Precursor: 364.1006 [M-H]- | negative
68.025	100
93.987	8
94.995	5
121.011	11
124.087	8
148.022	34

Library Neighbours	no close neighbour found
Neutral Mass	365.1077
Formula	C16H20ClN5OS
Groups	urea; piperidine; thiophene; aryl chloride
Name	N-(2-chloro-4,5,6,7-tetrahydro-1-benzothiophen-4-yl)-3-(1H-1,2,4-triazol-1-yl)piperidine-1-carboxamide
Smiles	n1cncn1C1CCCN(C(=O)NC2CCCc3sc(Cl)cc32)C1
Instrument	Bruker timsTOF Pro 2
Collision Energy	60 eV
Ccs	185.8
